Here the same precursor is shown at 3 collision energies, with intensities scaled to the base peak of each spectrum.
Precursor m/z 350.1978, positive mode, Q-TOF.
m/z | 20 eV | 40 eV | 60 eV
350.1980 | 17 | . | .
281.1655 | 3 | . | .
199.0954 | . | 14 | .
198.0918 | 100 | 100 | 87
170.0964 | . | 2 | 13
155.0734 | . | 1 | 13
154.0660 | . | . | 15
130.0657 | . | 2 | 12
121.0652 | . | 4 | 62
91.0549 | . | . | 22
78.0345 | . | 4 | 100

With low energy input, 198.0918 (C13H12NO+) is the prominent product ion; with high energy input, 78.0345 (C5H4N+) is.
1. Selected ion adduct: [M+H]+
2. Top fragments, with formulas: 198.0918 C13H12NO+, 170.0964 C12H12N+, 155.0734 C11H9N+, 154.0660 C11H8N+, 130.0657 C9H8N+, 121.0652 C8H9O+, 91.0549 C7H7+, 78.0345 C5H4N+
3. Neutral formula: C20H23N5O
4. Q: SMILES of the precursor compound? Cc1cc(CN2CCC(n3cncn3)CC2)ccc1Oc1cccnc1
5. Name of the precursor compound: 3-(2-methyl-4-{[4-(1H-1,2,4-triazol-1-yl)piperidin-1-yl]methyl}phenoxy)pyridine
